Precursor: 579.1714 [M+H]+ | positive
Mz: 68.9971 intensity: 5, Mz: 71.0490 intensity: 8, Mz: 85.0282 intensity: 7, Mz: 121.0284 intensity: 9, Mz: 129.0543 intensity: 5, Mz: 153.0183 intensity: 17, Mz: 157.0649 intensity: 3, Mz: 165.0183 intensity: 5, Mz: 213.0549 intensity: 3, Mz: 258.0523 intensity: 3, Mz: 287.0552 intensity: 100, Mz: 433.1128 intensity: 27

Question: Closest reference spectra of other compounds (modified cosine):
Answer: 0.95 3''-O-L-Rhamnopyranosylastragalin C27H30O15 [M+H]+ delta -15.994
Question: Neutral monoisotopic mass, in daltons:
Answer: 578.1636
Question: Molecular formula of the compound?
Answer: C27H30O14
Question: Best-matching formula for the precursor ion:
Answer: C27H31O14+
Question: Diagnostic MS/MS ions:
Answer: 153.0183 = flavonoid A-ring RDA ion (1,3A+)
Question: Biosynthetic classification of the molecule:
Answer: Shikimates and Phenylpropanoids > Flavonoids > Flavonols
Question: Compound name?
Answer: Kaempferitrin
Question: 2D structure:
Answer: CC1OC(Oc2cc(O)c3c(=O)c(OC4OC(C)C(O)C(O)C4O)c(-c4ccc(O)cc4)oc3c2)C(O)C(O)C1O
Question: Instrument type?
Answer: Orbitrap ID-X, MSn scans merged into one pseudo-MS2
Question: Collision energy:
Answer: merged NCE 15/20/40/60
